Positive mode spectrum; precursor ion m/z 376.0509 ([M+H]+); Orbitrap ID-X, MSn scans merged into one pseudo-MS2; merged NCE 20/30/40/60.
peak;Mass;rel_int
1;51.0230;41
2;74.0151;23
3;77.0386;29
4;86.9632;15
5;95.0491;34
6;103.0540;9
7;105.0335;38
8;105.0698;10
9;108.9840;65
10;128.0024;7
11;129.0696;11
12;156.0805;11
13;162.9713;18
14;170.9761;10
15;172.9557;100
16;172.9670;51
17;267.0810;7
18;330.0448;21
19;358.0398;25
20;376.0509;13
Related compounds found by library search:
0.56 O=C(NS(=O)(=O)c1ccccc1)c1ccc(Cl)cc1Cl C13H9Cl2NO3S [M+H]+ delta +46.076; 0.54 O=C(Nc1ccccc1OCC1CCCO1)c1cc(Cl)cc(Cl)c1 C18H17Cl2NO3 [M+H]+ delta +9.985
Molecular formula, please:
C19H15Cl2NO3
Give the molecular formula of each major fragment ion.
358.0398 C19H14Cl2NO2+; 330.0448 C18H14Cl2NO+; 267.0810 C17H14ClN+; 156.0805 C11H10N+; 108.9840 C6H2Cl+; 77.0386 C6H5+; 74.0151 C6H2+; 51.0230 C4H3+
From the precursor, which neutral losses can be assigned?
H2O (water) to 358.0398; CH2O2 (formic acid (or H2O + CO)) to 330.0448
Translate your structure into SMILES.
O=C(O)CCCc1nc(-c2ccc(Cl)c(Cl)c2)c(-c2ccccc2)o1
